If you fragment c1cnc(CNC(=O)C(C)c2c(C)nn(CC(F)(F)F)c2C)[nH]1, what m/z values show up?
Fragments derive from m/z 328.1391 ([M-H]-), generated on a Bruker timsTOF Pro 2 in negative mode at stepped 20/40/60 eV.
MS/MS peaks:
mass	308.134	228.096	248.102	208.090	96.057	328.139	288.126
Int.	999	920	577	268	184	120	43
label	C14H16F2N5O-	C10H12F2N3O-	C10H13F3N3O-	C10H11FN3O-	C4H6N3-	C14H17F3N5O-	C14H15FN5O-
CCS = 171.8
